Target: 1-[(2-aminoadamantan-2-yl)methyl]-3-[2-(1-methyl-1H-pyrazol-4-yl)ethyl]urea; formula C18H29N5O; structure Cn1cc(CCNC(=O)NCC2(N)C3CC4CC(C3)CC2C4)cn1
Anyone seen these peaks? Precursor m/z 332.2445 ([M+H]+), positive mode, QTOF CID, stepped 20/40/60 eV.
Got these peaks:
332.2452 39 C18H30N5O+
315.2194 59 C18H27N4O+
181.1711 4 C11H21N2+
164.1446 100 C11H18N+
147.1176 6 C11H15+
119.0861 10 C9H11+
109.0765 10 C6H9N2+
105.0705 5 C8H9+
91.0545 7
Ion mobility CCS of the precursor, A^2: 175.2
